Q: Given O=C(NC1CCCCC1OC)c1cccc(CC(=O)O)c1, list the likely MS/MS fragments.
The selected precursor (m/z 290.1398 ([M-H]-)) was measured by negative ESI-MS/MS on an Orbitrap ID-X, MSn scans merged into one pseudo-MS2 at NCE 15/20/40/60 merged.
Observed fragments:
strong (>30%): 246.1495
medium (5-30%): 260.1291 214.1236 278.1392 134.0611 232.1342 41.9983 105.0346
weak (<5%): 248.1291 228.1029 200.1080 91.0553 120.0455 186.0924 148.0404 231.1264
